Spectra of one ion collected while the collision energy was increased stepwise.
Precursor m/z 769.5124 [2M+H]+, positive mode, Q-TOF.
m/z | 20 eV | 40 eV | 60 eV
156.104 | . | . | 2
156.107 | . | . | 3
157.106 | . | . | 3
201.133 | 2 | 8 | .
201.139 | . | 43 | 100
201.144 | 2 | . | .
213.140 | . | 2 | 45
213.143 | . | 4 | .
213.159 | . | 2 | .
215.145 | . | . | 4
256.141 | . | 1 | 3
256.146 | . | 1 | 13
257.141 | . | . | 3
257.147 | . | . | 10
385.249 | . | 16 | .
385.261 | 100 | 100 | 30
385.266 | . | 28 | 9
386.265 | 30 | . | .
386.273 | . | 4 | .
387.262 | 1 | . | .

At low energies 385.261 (C22H33N4O2+) dominates the spectrum; 201.139 (C13H17N2+) does so at high energies.
What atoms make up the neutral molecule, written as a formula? C22H32N4O2
Structure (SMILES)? CCc1nn(-c2ccccc2)c(CC)c1CNC(=O)N1CC(C)C(C)(CO)C1
